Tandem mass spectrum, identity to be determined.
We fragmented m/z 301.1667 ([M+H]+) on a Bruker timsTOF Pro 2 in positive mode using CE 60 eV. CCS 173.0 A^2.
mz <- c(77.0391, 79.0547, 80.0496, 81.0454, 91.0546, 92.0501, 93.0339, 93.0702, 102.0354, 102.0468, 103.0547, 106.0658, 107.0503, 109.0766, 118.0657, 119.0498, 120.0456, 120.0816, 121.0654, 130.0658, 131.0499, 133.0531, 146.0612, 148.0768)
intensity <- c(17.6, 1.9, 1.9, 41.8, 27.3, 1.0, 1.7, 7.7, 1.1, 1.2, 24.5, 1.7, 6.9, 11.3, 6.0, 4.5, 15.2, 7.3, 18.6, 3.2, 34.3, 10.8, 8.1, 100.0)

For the [M+H]+ case the neutral comes to 301.1667 - 1.0073 = 300.1594 Da.
Formula: C16H20N4O2, +2.7 ppm, RDBE 9 (one of 25 candidates at 10 ppm).
Reading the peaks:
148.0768 C9H10NO+, loss of C7H11N3O
131.0499 C9H7O+, loss of C7H14N4O
103.0547 C8H7+, loss of C8H14N4O2
91.0546 C7H7+, loss of C9H14N4O2; benzyl/tropylium
81.0454 C4H5N2+, loss of C12H16N2O2
This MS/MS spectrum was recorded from CCn1nccc1CNC(=O)C1NCCOc2ccccc21, which has the formula C16H20N4O2.
